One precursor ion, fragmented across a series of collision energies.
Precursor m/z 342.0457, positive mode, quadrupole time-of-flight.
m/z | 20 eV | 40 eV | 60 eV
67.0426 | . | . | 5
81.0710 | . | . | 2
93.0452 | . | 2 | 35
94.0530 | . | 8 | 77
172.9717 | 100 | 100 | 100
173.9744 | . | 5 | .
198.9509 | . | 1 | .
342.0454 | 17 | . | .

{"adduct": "[M+H]+", "formula": "C13H16BrN3O3", "smiles": "O=C(Nc1ccncc1Br)NC1CCC(C(=O)O)CC1", "name": "4-{[(3-bromopyridin-4-yl)carbamoyl]amino}cyclohexane-1-carboxylic acid"}
